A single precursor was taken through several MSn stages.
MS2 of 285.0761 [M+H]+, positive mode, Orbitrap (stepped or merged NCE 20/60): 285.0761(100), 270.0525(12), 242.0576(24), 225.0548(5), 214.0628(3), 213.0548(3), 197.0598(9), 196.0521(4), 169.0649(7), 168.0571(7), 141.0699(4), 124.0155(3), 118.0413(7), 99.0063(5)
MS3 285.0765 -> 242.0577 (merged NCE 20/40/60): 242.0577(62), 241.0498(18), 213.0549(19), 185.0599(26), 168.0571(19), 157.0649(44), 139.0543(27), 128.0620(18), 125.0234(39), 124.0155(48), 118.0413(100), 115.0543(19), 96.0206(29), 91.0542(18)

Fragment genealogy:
C16H13O5+ -(C2H3O)-> C14H10O4+
Which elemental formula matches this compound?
C16H12O5
Chemical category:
Isoflav-2-enes
Which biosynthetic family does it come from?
Shikimates and Phenylpropanoids; Isoflavonoids
Proposed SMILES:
Oc1cc2occ(-c3ccc(O)cc3)c(=O)c2cc1OC
Compound:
Glycitein
